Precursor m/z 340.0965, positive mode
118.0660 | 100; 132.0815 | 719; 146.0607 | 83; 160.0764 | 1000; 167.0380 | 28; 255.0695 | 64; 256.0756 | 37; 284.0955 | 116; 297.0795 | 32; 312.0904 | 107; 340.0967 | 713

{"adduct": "[M+H]+", "formula": "C17H14ClN5O", "smiles": "O=C(Cn1nnc(-c2cccc(Cl)c2)n1)N1CCc2ccccc21", "instrument": "Bruker timsTOF Pro 2", "collision_energy": "20 eV", "ccs": "186.0"}
